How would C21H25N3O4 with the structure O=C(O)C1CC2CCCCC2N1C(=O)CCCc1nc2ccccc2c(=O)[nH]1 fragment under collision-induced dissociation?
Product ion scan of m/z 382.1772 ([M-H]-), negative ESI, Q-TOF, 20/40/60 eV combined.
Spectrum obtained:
382.176 (100, C21H24N3O4-), 213.067 (67, C12H9N2O2-), 159.056 (59, C9H7N2O-), 168.103 (58, C9H14NO2-), 171.056 (11, C10H7N2O-), 338.186 (5, C20H24N3O2-), 185.072 (5, C11H9N2O-)
Collision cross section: 193.0
